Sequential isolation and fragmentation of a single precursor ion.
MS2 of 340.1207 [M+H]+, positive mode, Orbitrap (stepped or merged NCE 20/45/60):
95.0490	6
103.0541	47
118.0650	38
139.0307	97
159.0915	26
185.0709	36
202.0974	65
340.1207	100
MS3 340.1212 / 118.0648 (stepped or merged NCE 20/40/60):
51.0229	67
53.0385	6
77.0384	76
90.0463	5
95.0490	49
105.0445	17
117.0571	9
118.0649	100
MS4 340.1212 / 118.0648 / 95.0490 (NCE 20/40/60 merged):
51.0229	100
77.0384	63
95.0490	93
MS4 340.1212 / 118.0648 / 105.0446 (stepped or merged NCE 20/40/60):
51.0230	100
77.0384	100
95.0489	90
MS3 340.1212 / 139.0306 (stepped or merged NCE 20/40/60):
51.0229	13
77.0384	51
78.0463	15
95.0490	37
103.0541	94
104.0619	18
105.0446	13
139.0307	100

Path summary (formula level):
C19H19ClN3O+, minus C11H11ClN2O gives C8H8N+
C19H19ClN3O+, minus C11H11N3O gives C8H8Cl+
{"formula": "C19H18ClN3O", "smiles": "Cc1c(C(=O)NC(C)c2ccc(Cl)cc2)cnn1-c1ccccc1"}
